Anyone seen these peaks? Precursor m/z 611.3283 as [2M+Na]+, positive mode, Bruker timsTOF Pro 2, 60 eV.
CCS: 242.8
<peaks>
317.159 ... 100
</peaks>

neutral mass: 294.1692
formula: C14H22N4O3
precursor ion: C28H44N8NaO6+
fragments: 317.159 C14H22N4NaO3+
